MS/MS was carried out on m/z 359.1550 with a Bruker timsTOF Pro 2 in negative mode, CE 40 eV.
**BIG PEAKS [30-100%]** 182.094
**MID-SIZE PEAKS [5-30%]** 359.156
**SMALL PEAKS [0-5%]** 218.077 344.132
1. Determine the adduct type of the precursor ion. [M-H]-
2. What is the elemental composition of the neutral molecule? C18H24N4O2S
3. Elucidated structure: CCN1CCOC(C(=O)Nc2nnc(C(C)(C)c3ccccc3)s2)C1
